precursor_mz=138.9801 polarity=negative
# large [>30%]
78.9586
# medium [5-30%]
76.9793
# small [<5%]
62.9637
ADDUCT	[M-H]-
FORMULA	C2H5O5P
FRAGMENTS	78.9586 O3P-; 76.9793 CH2O2P-
CLASS	Organic phosphonic acids and derivatives / Organic phosphonic acids
GROUPS	carboxylic acid
NAME	Phosphonoacetic acid
SMILES	O=C(O)CP(=O)(O)O
INSTRUMENT	Orbitrap ID-X
COLLISION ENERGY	NCE 60%
